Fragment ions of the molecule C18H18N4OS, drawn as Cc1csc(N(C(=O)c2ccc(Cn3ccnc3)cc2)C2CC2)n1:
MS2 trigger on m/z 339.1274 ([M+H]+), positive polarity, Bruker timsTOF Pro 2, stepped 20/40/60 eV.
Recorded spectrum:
89.0386:76 "C7H5+"
90.0465:261 "C7H6+"
115.0546:70
118.0416:204
125.0171:113 "C5H5N2S+"
128.0624:152
129.0701:312
131.0496:70
139.0331:63 "C6H7N2S+"
152.0409:78 "C7H8N2S+"
153.0484:100 "C7H9N2S+"
157.0662:96 "C11H9O+"
243.0953:151 "C14H15N2S+"
271.0906:999 "C15H15N2OS+"
273.0881:73
339.1275:182 "C18H19N4OS+"
